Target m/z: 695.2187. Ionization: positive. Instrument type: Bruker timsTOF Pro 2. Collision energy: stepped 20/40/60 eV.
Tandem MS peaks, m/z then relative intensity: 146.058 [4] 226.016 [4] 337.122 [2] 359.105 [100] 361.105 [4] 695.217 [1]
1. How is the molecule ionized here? [2M+Na]+
2. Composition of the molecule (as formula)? C16H20N2O4S
3. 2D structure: O=C(O)C1CC2CCC1N2S(=O)(=O)N1CCc2ccccc2C1
4. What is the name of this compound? 7-(1,2,3,4-tetrahydroisoquinoline-2-sulfonyl)-7-azabicyclo[2.2.1]heptane-2-carboxylic acid
